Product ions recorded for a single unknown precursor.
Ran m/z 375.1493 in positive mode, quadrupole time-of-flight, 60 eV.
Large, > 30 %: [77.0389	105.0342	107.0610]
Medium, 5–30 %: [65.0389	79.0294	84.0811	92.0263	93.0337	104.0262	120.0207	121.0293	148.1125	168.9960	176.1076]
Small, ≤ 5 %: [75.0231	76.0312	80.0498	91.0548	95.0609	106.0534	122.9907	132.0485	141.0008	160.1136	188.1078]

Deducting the [M+H]+ adduct from the precursor gives 375.1493 - 1.0073 = 374.1420 Da.
Mass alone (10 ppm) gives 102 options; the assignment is C18H22N4O3S, error +2.0 ppm, RDBE 10.
Consistent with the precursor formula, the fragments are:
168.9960 C7H5O3S+, loss of C11H18N4
122.9907 C6H3OS+, loss of C12H20N4O2
107.0610 C6H7N2+, loss of C12H16N2O3S
105.0342 C7H5O+, loss of C11H18N4O2S; benzoyl
84.0811 C5H10N+, loss of C13H13N3O3S; tetrahydropyridinium (piperidine type)
79.0294 C4H3N2+, loss of C14H20N2O3S
77.0389 C6H5+, loss of C12H18N4O3S; phenyl
76.0312 C6H4+, loss of C12H19N4O3S
65.0389 C5H5+, loss of C13H18N4O3S
The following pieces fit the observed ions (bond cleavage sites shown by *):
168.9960 *C(=O)c1cccc(S(*)(=O)=O)c1
107.0610 *CCc1cnccn1
105.0342 *C(=O)c1cccc(*)c1
84.0811 *N1CCCCC1
Structure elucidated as O=C(NCCc1cnccn1)c1cccc(S(=O)(=O)N2CCCCC2)c1; its formula is C18H22N4O3S.
